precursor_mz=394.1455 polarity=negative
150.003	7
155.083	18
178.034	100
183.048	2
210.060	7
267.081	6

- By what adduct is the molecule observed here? [M-H]-
- Which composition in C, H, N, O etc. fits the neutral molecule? C18H25N3O5S
- Main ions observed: 267.081 C12H15N2O3S-; 210.060 C10H12NO2S-; 178.034 C9H8NOS-; 155.083 C7H11N2O2-; 150.003 C7H4NOS-
- Rings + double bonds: 8
- SMILES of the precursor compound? COC(=O)c1c(NC(=O)CN2CCC(O)(C(N)=O)CC2)sc2c1CCCC2
- Instrument: Bruker timsTOF Pro 2
- Energy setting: 40 eV
- Collision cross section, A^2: 193.7
